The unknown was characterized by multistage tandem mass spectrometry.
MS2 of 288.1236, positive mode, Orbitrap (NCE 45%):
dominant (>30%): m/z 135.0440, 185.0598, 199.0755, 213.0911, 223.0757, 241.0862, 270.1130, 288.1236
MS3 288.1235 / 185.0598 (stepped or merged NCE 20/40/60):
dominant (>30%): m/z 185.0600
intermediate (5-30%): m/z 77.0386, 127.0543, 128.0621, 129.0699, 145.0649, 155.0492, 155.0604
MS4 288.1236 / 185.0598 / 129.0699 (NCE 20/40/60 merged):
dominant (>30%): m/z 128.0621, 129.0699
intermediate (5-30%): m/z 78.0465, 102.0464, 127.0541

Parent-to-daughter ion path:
C16H18NO4+, minus C4H9NO2 gives C12H9O2+, minus C2O2 gives C10H9+
By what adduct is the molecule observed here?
[M+H]+
Q: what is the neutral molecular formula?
C16H17NO4
Please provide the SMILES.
OC1C=C2C3CN(Cc4cc5c(cc43)OCO5)C2CC1O
Compound:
Hippagine
What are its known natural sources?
Pancratium maritimum, Pancratium canariense, among others
